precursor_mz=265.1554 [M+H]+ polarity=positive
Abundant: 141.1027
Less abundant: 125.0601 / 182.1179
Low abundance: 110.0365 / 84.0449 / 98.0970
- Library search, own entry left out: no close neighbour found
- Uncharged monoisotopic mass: 264.1474
- Predicted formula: C14H20N2O3
- Assigned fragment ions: 182.1179 C10H16NO2+, 141.1027 C7H13N2O+, 125.0601 C7H9O2+
- Sum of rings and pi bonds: 6
- Report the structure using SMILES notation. COc1cccc(OC(C)CNC(=O)NC2CC2)c1
- Instrument: Bruker timsTOF Pro 2
- Energy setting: stepped 20/40/60 eV
